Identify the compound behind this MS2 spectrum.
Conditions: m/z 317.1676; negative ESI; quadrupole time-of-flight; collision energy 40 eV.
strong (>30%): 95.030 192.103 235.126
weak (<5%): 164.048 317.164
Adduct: [M-H]-
Formula: C18H23FN2O2
Groups: amide; benzene ring; piperidine; aryl fluoride
Smiles: CC1CC1C(=O)N1CCCCC1C(=O)NCc1ccc(F)cc1
